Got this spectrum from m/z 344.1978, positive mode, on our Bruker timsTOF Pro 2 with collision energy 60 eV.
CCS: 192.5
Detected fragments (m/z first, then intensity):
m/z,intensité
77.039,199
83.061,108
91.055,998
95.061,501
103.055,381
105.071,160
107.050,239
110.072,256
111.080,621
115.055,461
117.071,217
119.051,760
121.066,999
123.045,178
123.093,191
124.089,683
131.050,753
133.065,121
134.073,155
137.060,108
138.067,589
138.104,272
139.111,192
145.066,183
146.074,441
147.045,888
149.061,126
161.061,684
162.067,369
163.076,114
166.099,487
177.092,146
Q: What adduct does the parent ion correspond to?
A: [M+H]+
Q: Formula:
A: C19H25N3O3
Q: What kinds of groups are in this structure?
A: amide, methoxy, benzene ring, pyrazole
Q: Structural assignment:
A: COc1ccc(OC)cc1C1CC1C(=O)Nc1c(C)nn(CC)c1C
